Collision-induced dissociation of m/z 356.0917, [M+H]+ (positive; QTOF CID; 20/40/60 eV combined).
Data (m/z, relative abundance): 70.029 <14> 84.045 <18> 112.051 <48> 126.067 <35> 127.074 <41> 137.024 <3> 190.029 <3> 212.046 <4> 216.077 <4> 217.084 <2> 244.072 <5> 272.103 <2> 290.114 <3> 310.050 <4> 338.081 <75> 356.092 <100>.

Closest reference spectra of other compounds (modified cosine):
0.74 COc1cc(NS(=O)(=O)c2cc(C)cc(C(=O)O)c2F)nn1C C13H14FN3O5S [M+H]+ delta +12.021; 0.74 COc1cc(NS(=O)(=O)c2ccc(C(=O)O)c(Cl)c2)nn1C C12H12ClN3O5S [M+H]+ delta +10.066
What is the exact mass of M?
355.0838
Give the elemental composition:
C14H17N3O6S
Top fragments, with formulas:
338.081 C14H16N3O5S+; 310.050 C12H12N3O5S+; 137.024 C7H5O3+; 126.067 C5H8N3O+; 112.051 C4H6N3O+
Characteristic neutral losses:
H2O (water) to 338.081, C2H6O (ethanol) to 310.050
SMILES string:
CCOc1ccc(S(=O)(=O)Nc2cc(OC)n(C)n2)cc1C(=O)O
